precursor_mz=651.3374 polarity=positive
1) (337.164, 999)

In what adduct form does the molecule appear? [2M+Na]+. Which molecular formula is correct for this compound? C17H22N4O2. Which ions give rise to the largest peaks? 337.164 C17H22N4NaO2+. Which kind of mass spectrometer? Bruker timsTOF Pro 2. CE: 40 eV. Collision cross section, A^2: 263.4.
